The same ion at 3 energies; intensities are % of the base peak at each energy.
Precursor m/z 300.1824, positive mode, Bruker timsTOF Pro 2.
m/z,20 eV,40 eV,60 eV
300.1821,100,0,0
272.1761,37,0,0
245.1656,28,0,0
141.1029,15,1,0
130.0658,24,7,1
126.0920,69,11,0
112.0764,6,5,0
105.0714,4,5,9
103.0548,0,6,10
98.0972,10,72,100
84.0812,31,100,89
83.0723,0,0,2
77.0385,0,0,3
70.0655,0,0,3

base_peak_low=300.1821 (C16H22N5O+); base_peak_high=98.0972 (C6H12N+)
1. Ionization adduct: [M+H]+
2. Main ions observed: 126.0920 C7H12NO+, 103.0548 C8H7+, 98.0972 C6H12N+, 84.0812 C5H10N+
3. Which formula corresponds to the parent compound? C16H21N5O
4. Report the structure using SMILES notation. Cc1ccccc1Cc1nnn(CC(=O)N2CCCCC2)n1
5. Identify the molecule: 2-{5-[(2-methylphenyl)methyl]-2H-1,2,3,4-tetrazol-2-yl}-1-(piperidin-1-yl)ethan-1-one
